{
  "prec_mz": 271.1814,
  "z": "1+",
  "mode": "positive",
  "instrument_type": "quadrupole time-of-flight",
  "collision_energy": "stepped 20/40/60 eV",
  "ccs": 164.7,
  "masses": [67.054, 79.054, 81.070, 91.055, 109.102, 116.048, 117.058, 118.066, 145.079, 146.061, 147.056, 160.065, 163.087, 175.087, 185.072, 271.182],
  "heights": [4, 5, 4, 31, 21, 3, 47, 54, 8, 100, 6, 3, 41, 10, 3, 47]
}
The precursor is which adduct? [M+H-H2O]+
Suggest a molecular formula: C17H24N2O2
Parent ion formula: C17H23N2O+
Note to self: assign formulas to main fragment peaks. 175.087 C10H11N2O+; 163.087 C9H11N2O+; 146.061 C9H8NO+; 145.079 C9H9N2+; 118.066 C8H8N+; 117.058 C8H7N+; 109.102 C8H13+; 91.055 C7H7+
What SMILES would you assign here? CC(C)C(O)C1(CNC(=O)c2cccnc2C2CC2)CC1
Title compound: 2-cyclopropyl-N-{[1-(1-hydroxy-2-methylpropyl)cyclopropyl]methyl}pyridine-3-carboxamide
